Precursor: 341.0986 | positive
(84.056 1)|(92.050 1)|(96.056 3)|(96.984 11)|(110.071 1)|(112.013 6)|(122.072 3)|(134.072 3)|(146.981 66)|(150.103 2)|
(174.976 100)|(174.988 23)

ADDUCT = [M+H]+
FORMULA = C15H15ClF2N4O
FRAGMENTS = 174.976 C7H2ClF2O+; 146.981 C6H2ClF2+; 112.013 C6H2F2+
SMILES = c1(C2CCCCN2C(=O)c2ccc(F)c(Cl)c2F)n[nH]c(C)n1
INSTRUMENT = Bruker timsTOF Pro 2
COLLISION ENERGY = 60 eV
CCS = 176.6
